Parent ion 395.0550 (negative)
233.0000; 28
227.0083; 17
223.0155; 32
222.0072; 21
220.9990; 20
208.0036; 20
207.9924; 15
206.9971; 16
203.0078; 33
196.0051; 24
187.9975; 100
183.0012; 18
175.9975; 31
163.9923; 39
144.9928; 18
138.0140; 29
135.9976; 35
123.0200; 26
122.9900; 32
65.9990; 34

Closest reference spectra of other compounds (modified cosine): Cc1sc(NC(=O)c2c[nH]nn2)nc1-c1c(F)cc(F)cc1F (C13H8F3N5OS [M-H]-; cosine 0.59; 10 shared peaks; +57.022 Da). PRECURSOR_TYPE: [M-H]-. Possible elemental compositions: C15H11F3N6O2S (+1.6 ppm), C25H8N4O2 (-6.2 ppm), C17H14F2N2O5S (+7.9 ppm), C28H9FO2 (+9.1 ppm); 231 CHNOPSFCl formulas within 10 ppm. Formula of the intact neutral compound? C15H11F3N6O2S. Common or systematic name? 1-(carbamoylmethyl)-N-[5-methyl-4-(2,4,6-trifluorophenyl)-1,3-thiazol-2-yl]-1H-1,2,3-triazole-4-carboxamide. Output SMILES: c1(F)cc(F)c(-c2nc(NC(=O)c3cn(CC(N)=O)nn3)sc2C)c(F)c1. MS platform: Bruker timsTOF Pro 2. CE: 60 eV. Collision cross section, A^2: 195.9.
